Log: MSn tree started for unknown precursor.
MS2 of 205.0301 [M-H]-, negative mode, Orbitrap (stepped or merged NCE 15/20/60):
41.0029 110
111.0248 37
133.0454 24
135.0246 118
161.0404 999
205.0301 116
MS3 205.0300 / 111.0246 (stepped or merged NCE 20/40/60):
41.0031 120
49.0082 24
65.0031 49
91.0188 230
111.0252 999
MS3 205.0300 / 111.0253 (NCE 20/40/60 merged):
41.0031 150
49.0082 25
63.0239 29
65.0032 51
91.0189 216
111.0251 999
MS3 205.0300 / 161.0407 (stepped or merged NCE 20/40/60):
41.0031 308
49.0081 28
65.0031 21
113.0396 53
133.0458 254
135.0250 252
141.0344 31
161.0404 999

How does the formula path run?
C11H6FO3-, minus C5H2O2 gives C6H4FO-
C11H6FO3-, minus C5H2O2 gives C6H4FO-
C11H6FO3-, minus CO2 gives C10H6FO-
{"formula": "C11H7FO3", "smiles": "Fc1ccc(-c2ccoc2)c(C(=O)O)c1"}
